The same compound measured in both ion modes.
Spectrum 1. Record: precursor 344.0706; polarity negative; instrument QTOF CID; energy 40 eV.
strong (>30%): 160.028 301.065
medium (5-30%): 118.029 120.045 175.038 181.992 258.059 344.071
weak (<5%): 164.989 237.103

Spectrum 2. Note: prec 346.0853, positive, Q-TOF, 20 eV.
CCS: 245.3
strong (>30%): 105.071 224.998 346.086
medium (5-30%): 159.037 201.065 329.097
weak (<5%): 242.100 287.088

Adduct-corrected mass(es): 345.0779 from 344.0706 as [M-H]-, 345.0780 from 346.0853 as [M+H]+.
FORMULA	C16H15N3O4S
FRAGMENTS	from the [M+H]+ precursor, 224.998 C8H5N2O4S+, 105.071 C8H9+
SMILES	c1cc2[nH]c(=O)[nH]c(=O)c2cc1S(=O)(=O)NCc1cccc(C)c1
